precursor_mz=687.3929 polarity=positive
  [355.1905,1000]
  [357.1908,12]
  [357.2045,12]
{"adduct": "[2M+Na]+", "formula": "C18H25FN4O", "instrument": "Bruker timsTOF Pro 2", "collision_energy": "20 eV", "ccs": "259.0"}
